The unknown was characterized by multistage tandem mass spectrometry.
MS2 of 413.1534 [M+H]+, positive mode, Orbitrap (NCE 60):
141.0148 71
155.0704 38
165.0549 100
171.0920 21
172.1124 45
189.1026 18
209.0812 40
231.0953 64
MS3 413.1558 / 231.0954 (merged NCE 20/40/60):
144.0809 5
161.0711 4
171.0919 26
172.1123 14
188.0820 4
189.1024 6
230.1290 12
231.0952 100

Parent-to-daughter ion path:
C22H25N2O4S+, minus C9H10O4 gives C13H15N2S+
formula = C22H24N2O4S
smiles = COc1cc(OC)cc(C(=O)OCCSc2nc(C)c3cc(C)c(C)cc3n2)c1
